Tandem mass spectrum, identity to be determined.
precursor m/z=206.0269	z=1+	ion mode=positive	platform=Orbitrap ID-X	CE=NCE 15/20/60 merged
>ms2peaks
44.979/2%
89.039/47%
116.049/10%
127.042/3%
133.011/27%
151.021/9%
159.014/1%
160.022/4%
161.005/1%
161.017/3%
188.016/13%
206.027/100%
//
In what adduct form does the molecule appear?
[M+H]+
What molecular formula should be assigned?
C10H7NO2S
Functional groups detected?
carboxylic acid, benzene ring, thiazole
Candidate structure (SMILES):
O=C(O)c1ncsc1-c1ccccc1
